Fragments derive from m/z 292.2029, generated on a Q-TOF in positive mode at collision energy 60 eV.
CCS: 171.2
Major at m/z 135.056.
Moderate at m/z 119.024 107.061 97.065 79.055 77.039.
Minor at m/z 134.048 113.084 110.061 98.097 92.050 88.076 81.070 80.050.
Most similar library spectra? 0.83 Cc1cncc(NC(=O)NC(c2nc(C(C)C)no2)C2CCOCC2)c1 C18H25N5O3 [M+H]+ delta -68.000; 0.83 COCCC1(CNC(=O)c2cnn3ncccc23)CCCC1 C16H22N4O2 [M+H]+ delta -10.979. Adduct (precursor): [M+H]+. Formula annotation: C16H25N3O2. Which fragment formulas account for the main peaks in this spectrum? 135.056 C7H7N2O+, 97.065 C6H9O+, 79.055 C6H7+. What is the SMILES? CCCN(CC1CCCCO1)C(=O)Nc1ccncc1C.
